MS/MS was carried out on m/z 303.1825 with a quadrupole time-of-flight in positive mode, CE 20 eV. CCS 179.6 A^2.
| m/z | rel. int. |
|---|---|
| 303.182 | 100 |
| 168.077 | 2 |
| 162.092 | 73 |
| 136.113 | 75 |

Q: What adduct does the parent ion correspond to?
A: [M+H]+
Q: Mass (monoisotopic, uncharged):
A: 302.1743
Q: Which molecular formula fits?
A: C16H22N4O2
Q: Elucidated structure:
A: COCCn1cc(NC(=O)c2cc(C)n(C3CC3)c2C)cn1
Q: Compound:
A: 1-cyclopropyl-N-[1-(2-methoxyethyl)-1H-pyrazol-4-yl]-2,5-dimethyl-1H-pyrrole-3-carboxamide
